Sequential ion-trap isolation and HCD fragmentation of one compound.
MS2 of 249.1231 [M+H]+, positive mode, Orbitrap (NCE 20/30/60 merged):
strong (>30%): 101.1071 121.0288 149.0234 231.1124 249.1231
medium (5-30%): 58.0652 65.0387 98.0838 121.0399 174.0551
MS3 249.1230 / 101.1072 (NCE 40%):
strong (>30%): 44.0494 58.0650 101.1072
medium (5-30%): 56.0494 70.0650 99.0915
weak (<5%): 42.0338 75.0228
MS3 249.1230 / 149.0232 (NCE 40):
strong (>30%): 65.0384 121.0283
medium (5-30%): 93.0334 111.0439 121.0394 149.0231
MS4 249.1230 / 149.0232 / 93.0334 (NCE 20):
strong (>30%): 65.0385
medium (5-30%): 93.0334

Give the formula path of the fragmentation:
C13H17N2O3+, minus C8H4O3 gives C5H13N2+
C13H17N2O3+, minus C5H12N2 gives C8H5O3+, minus C2O2 gives C6H5O+
FORMULA: C13H16N2O3
SMILES: CN1CCN(C(=O)c2ccccc2C(=O)O)CC1
